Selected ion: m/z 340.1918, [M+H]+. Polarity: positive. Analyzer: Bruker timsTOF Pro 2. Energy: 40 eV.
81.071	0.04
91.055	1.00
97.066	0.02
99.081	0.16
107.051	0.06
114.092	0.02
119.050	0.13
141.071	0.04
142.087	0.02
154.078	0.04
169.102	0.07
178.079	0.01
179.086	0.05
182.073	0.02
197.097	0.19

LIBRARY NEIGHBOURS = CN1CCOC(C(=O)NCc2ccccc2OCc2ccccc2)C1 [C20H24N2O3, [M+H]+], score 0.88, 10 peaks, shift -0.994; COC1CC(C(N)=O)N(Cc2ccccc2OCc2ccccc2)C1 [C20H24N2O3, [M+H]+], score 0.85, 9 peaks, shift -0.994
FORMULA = C21H25NO3
DIAGNOSTIC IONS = 91.055 = benzyl/tropylium
SMILES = CC1(C(=O)NCc2ccccc2OCc2ccccc2)CCOCC1
NAME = N-{[2-(benzyloxy)phenyl]methyl}-4-methyloxane-4-carboxamide
